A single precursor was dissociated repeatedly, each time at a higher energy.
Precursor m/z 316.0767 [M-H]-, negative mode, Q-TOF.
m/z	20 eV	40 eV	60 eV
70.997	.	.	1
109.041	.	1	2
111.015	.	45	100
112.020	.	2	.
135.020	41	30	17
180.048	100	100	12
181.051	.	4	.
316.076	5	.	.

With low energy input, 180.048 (C9H10NOS-) is the prominent product ion; with high energy input, 111.015 (C5H5NS-) is.
1. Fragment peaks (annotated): 180.048 C9H10NOS-, 135.020 C6H3N2O2-, 111.015 C5H5NS-
2. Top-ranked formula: C15H15N3O3S
3. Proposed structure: Cc1cc(NC(=O)C2CC2)sc1C(=O)Nc1ncccc1O
